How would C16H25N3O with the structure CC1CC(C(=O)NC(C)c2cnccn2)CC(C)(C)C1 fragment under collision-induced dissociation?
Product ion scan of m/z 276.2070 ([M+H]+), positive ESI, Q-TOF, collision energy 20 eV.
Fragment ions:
- 69.0704 ... 36 <C5H9+>
- 83.0864 ... 95 <C6H11+>
- 107.0608 ... 172 <C6H7N2+>
- 124.0871 ... 444 <C6H10N3+>
- 125.1327 ... 999 <C9H17+>
- 153.1278 ... 51 <C10H17O+>
- 258.1972 ... 48 <C16H24N3+>
- 276.2071 ... 701 <C16H26N3O+>
